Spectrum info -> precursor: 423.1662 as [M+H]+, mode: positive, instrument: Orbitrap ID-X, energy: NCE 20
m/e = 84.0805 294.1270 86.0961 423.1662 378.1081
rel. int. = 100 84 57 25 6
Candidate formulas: C20H24F2N4O2S (+0.3 ppm), C19H26ClF3N2O3 (+1.2 ppm), C17H23ClN8O3 (+1.8 ppm), C12H31N4O8PS (-2.6 ppm); 91 CHNOPSFCl formulas within 5 ppm
Which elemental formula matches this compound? C20H24F2N4O2S
Tentative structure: CN(C)CCCn1c2c(c(SCC(=O)Nc3ccc(F)cc3F)nc1=O)CCC2
